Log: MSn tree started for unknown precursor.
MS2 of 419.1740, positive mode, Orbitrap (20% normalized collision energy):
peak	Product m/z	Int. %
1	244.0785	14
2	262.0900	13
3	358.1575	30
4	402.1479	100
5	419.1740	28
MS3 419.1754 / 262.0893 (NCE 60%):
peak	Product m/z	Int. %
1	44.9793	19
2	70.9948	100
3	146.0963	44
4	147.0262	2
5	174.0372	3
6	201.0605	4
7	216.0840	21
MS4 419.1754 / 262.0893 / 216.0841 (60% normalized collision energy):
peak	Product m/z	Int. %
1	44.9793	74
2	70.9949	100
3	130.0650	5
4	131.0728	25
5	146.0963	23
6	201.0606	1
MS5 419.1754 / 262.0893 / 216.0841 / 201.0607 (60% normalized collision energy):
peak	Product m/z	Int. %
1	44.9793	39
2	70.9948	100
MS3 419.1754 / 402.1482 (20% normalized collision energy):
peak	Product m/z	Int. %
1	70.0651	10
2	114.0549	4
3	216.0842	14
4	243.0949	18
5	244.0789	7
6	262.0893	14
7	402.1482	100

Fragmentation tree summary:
C20H27N4O4S+, minus H3N gives C20H24N3O4S+
Anyone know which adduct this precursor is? [M+H]+
What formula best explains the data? C20H26N4O4S
To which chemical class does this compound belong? Carboxylic acids and derivatives / Amino acids, peptides, and analogues
Which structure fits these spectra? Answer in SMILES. CC(C)c1ccc(-c2nc(CC(=O)NC(CCCNC(N)=O)C(=O)O)cs2)cc1
Known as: (2R)-5-(carbamoylamino)-2-(2-{2-[4-(propan-2-yl)phenyl]-1,3-thiazol-4-yl}acetamido)pentanoic acid
